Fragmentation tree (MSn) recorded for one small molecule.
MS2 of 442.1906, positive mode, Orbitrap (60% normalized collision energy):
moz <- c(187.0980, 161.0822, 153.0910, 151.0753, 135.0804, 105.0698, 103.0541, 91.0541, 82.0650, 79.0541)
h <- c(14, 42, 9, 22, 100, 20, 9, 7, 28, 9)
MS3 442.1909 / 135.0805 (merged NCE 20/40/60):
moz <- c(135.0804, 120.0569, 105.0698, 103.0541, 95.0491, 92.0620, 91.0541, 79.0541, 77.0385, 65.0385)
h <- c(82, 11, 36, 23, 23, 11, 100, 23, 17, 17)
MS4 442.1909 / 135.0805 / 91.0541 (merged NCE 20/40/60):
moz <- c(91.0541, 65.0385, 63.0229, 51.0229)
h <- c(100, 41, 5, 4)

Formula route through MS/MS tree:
C22H28N5O3S+, minus C13H17N5O2S gives C9H11O+, minus C2H4O gives C7H7+
Question: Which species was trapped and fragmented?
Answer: [M+H]+
Question: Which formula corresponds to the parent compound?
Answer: C22H27N5O3S
Question: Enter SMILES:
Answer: c1(C2CC2)ccc2nnc(C3CCN(S(=O)(=O)c4cc(C)c(OC)cc4C)CC3)n2n1
